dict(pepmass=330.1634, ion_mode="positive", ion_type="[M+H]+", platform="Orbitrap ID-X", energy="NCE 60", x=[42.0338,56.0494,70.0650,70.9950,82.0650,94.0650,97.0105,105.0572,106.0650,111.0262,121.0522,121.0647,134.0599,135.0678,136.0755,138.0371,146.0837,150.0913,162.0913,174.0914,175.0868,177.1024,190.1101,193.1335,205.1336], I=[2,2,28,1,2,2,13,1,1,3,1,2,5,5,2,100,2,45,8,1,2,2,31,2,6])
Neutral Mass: 329.1562
Precursor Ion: C18H24N3OS+
Fragments: 190.1101 C11H14N2O+, 150.0913 C9H12NO+, 138.0371 C7H8NS+
Formula: C18H23N3OS
Rdbe: 9
Groups: methoxy, tertiary amine, aniline nitrogen, benzene ring, piperazine, thiazole
Smiles: COc1ccccc1N1CCN(Cc2nc3c(s2)CCC3)CC1
Name: 1-({4H,5H,6H-cyclopenta[d][1,3]thiazol-2-yl}methyl)-4-(2-methoxyphenyl)piperazine
